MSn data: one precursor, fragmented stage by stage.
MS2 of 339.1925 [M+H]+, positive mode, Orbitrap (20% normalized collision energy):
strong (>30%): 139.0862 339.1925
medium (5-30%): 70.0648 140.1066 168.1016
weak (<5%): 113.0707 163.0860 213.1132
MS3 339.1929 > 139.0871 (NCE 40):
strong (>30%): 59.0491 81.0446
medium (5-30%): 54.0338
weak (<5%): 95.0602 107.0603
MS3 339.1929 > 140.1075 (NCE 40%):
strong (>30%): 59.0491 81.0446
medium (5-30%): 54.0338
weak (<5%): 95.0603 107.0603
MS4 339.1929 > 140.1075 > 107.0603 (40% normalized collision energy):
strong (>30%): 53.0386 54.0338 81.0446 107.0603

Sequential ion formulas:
C18H23N6O+ -(C11H12N4)-> C7H11N2O+
formula: C18H22N6O
smiles: COCCn1cc(CNc2nc(-c3cccnc3)nc(C)c2C)cn1
